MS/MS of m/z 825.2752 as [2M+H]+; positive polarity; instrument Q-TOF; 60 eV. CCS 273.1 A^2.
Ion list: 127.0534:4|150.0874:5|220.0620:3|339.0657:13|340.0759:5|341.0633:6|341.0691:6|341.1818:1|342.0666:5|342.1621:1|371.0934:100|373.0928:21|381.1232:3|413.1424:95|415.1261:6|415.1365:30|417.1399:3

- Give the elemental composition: C18H25ClN4O3S
- Top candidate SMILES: COCc1cc(Cl)cc(S(=O)(=O)N2CCCC(c3nncn3C(C)C)C2)c1
